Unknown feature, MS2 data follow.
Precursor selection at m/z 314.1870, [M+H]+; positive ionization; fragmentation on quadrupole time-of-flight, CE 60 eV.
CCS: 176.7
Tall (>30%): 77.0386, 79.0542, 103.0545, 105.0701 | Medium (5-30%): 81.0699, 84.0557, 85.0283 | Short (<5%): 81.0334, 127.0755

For [M+H]+ the neutral molecule weighs 314.1870 - 1.0073 = 313.1797.
There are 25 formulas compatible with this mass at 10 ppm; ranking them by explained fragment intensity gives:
C15H24FN3O3 -1.4 ppm, 100%
C18H23N3O2 +2.2 ppm, 100%
C16H28NO3P -3.1 ppm, 100%
C11H20FN9O +7.1 ppm, 100%
C15H27N3O2S -8.5 ppm, 100%
Candidate C18H23N3O2 preferred (+2.2 ppm, RDBE 9); candidates such as C15H24FN3O3 achieve the same coverage only with more heteroatom kinds.
Fragment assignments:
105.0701 C8H9+, loss of C10H15N3O2
103.0545 C8H7+, loss of C10H17N3O2
85.0283 C4H5O2+, loss of C14H19N3
84.0557 C3H6N3+, loss of C15H18O2
81.0699 C6H9+, loss of C12H15N3O2
79.0542 C6H7+, loss of C12H17N3O2
77.0386 C6H5+, loss of C12H19N3O2; phenyl
Pretty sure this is 3-(oxolan-2-yl)-N-[1-(1-phenylethyl)-1H-pyrazol-3-yl]propanamide, C18H23N3O2, SMILES n1c(NC(=O)CCC2CCCO2)ccn1C(C)c1ccccc1.
